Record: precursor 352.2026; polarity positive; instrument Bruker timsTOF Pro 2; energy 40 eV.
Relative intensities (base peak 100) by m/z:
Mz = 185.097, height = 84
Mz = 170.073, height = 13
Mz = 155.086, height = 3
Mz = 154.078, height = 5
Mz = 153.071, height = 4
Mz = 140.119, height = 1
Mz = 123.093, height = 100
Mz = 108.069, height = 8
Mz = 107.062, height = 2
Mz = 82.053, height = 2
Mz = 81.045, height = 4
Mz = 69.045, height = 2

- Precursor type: [M+H]+
- Which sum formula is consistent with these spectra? C21H25N3O2
- Putative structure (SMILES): COc1ccc2cc(C(C)C(=O)NC(c3ncc[nH]3)C(C)C)ccc2c1
